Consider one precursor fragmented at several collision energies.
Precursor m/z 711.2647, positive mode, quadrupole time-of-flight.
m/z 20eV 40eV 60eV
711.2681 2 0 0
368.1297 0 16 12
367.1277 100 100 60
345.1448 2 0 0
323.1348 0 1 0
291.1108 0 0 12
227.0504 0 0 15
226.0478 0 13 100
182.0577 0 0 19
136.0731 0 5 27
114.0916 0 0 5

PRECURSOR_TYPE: [2M+Na]+. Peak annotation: 291.1108 C16H16N2NaO2+, 226.0478 C11H9NNaO3+, 182.0577 C10H9NNaO+, 136.0731 C6H11NNaO+. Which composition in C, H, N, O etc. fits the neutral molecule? C18H20N2O5. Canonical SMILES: COCC1(C(=O)O)CCCN1C(=O)c1nc(C)oc1-c1ccccc1.
